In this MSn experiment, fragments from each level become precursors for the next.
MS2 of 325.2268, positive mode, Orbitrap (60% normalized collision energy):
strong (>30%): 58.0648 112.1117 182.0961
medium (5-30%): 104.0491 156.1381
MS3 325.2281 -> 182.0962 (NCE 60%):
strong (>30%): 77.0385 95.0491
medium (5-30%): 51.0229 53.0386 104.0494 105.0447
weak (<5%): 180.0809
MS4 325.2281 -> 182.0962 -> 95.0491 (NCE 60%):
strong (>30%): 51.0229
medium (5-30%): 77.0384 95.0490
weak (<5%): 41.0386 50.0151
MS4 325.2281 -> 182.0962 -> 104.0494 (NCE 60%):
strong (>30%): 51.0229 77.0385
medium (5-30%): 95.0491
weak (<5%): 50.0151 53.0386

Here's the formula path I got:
C21H29N2O+ -(C8H17NO)-> C13H12N+ -(C6H6)-> C7H6N+
Question: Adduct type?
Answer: [M+H]+
Question: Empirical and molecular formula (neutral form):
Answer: C21H28N2O
Question: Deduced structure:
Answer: OC(CN1CCCCCC1)CN(c1ccccc1)c1ccccc1
